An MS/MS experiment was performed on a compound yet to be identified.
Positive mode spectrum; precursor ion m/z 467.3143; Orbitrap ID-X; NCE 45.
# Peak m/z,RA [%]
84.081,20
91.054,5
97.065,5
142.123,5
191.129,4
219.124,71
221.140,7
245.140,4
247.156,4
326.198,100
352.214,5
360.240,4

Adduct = [M+H]+
Formula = C26H38N6O2
Smiles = CC(C)CNc1nc(N2CCN(CC3CCCOC3)CC2)ncc1C(=O)NCc1ccccc1
